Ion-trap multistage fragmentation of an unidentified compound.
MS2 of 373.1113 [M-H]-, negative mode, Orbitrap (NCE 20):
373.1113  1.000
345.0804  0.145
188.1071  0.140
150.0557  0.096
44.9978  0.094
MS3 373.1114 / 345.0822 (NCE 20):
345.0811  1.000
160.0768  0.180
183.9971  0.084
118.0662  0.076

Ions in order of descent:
C20H19ClFN2O2-, minus C2H4 gives C18H15ClFN2O2-
Q: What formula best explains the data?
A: C20H20ClFN2O2
Q: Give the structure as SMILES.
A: CC(=O)Nc1ccc(C2(C(=O)NCc3ccc(F)c(Cl)c3)CCC2)cc1
Q: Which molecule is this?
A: N-[(3-CHLORO-4-FLUOROPHENYL)METHYL]-1-(4-ACETAMIDOPHENYL)CYCLOBUTANE-1-CARBOXAMIDE
